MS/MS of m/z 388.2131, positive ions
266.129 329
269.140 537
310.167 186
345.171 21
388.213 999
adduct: [M+H]+
formula: C23H25N5O
precursor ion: C23H26N5O+
groups: amide; secondary amine; benzene ring; pyridine; piperazine
smiles: O=C(NCCc1cccnc1)c1cccnc1N1CCNC(c2ccccc2)C1
name: 2-(3-PHENYLPIPERAZIN-1-YL)-N-[2-(PYRIDIN-3-YL)ETHYL]PYRIDINE-3-CARBOXAMIDE
instrument: Orbitrap ID-X
collision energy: NCE 20%
